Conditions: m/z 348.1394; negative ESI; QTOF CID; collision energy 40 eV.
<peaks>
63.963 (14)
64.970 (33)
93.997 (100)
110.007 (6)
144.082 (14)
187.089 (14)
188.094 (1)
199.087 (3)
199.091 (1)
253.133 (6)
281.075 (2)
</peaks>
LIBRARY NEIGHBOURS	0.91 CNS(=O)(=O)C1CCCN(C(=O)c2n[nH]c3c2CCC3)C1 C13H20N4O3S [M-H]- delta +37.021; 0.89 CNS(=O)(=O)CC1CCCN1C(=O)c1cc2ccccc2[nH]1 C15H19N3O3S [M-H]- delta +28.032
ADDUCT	[M-H]-
NEUTRAL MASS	349.1460
FORMULA	C17H23N3O3S
RDBE	8
SMILES	CNS(=O)(=O)C1CCN(C(=O)c2cc3c(C)cc(C)cc3[nH]2)CC1
